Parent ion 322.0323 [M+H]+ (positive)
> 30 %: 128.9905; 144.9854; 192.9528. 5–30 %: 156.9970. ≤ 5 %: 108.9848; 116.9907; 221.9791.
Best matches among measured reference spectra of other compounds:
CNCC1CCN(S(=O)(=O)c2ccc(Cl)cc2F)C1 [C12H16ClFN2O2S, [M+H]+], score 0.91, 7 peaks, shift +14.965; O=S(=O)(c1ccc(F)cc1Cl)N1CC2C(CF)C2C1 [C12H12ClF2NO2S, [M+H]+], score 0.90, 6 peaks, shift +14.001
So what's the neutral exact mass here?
321.0238
Which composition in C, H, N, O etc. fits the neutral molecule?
C12H13ClFNO4S
Peak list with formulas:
221.9791 C7H6ClFNO2S+; 192.9528 C6H3ClFO2S+; 128.9905 C6H3ClF+
Structural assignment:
O=C(O)CN(C1CCC1)S(=O)(=O)c1ccc(F)cc1Cl
Which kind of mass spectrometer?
Bruker timsTOF Pro 2
Which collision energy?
40 eV
